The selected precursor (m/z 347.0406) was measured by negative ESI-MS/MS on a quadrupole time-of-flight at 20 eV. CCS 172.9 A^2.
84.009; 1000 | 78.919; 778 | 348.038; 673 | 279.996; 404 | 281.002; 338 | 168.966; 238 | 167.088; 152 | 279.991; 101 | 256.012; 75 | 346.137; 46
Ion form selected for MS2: [M-H]-. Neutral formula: C16H17BrN2O2. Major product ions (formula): 168.966 C7H6Br-; 78.919 Br-. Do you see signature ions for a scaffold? 78.919 = bromide. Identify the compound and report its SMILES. CC(Cc1ccccc1Br)NC(=O)c1conc1C1CC1. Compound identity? N-[1-(2-bromophenyl)propan-2-yl]-3-cyclopropyl-1,2-oxazole-4-carboxamide.
